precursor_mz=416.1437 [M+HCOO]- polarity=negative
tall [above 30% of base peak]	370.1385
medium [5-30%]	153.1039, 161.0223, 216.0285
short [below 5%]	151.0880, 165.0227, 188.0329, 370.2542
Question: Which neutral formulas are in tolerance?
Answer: C15H17N9O3 (+0.2 ppm), C17H20F3N3O3 (-0.5 ppm), C12H21ClF3N7O (+1.8 ppm), C19H27ClFNOS (-8.3 ppm), C14H24ClF2N3O4 (+8.5 ppm); 82 CHNOPSFCl formulas within 10 ppm
Question: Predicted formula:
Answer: C17H20F3N3O3
Question: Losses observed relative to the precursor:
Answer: CH2O2 (formic acid from the adduct) to 370.1385
Question: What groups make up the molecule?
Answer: lactam; urea; benzene ring; piperidine; aryl fluoride
Question: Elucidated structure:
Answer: c1(CNC(=O)N2CCCC3C(=O)N(C)CC32)ccc(OC(F)F)c(F)c1
Question: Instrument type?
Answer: Bruker timsTOF Pro 2
Question: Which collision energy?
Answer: 20/40/60 eV combined
Question: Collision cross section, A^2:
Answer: 195.1
